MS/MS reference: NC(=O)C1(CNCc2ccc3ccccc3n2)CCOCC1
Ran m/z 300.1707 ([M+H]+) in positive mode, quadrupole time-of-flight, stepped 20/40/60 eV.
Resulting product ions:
> 115.054 <26>
> 116.051 <10>
> 140.050 <9>
> 142.066 <98>
> 171.092 <100>
> 283.144 <12>
> 300.171 <54>
CCS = 168.2
